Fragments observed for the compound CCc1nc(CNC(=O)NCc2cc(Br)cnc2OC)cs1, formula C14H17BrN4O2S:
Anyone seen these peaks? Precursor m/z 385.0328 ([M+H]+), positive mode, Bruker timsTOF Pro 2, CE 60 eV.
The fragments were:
| M/Z | height |
| ---: | ---: |
| 70.9949 | 51 |
| 90.0338 | 7 |
| 91.0415 | 10 |
| 92.0489 | 2 |
| 93.0578 | 4 |
| 126.0378 | 100 |
| 169.9606 | 17 |
| 171.9748 | 2 |
